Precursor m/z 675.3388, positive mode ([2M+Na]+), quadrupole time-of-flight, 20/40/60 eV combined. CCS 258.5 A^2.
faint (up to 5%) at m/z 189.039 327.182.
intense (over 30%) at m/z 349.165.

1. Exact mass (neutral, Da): 326.1743
2. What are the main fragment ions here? 349.165 C18H22N4NaO2+
3. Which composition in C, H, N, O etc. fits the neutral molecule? C18H22N4O2
4. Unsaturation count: 10
5. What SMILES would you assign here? CC(NC(=O)c1nccnc1C(N)=O)c1ccc(C(C)(C)C)cc1
